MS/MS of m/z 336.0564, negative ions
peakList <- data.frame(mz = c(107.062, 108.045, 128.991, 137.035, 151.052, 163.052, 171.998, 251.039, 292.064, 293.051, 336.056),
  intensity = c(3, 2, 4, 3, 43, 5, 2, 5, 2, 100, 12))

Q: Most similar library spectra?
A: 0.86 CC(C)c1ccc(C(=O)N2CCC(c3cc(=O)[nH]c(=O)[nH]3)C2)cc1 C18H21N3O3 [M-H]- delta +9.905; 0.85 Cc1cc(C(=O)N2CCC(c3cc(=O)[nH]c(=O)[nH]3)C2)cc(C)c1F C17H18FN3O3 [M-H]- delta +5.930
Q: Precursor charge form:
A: [M-H]-
Q: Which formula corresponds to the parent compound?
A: C15H13ClFN3O3
Q: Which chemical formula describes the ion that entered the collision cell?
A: C15H12ClFN3O3-
Q: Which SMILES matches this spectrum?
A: c1c(F)ccc(Cl)c1C(=O)N1CCC(c2cc(=O)[nH]c(=O)[nH]2)C1
Q: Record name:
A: 6-[1-(2-chloro-5-fluorobenzoyl)pyrrolidin-3-yl]-1,2,3,4-tetrahydropyrimidine-2,4-dione
Q: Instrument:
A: Bruker timsTOF Pro 2
Q: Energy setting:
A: 40 eV
Q: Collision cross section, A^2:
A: 175.8
